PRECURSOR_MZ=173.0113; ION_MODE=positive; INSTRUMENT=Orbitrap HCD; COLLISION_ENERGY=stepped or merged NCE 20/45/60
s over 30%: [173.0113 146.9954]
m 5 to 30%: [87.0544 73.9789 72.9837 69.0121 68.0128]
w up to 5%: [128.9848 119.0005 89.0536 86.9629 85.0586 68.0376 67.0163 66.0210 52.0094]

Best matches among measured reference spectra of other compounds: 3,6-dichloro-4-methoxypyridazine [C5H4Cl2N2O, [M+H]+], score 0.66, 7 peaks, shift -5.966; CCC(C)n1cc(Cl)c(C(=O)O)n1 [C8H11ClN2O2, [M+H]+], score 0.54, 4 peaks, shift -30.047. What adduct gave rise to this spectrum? [M+H]+. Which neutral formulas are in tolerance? C6H5ClN2O2 (+0.4 ppm), C5H5N2O3P (+1.4 ppm). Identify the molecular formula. C6H5ClN2O2. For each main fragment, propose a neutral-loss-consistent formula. 146.9954 C4H4ClN2O2+; 119.0005 C3H4ClN2O+. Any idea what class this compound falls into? Ethers. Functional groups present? aryl chloride. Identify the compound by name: 3-Chloro-6,7-dihydro-[1,4]dioxino[2,3-c]pyridazine. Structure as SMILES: n1nc(Cl)cc2c1OCCO2.
